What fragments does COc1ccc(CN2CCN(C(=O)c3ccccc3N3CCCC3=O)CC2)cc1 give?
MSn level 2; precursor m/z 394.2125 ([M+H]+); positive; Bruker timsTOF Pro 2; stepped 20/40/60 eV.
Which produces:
0-5%: m/z 77.0387 [C6H5+] 78.0462 [C6H6+] 91.0544 [C7H7+]
5-30%: m/z 132.0813 [C9H10N+] 160.0765 [C10H10NO+] 394.2131 [C23H28N3O3+]
30-100%: m/z 121.0653 [C8H9O+] 188.0716 [C11H10NO2+]
Collision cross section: 190.6
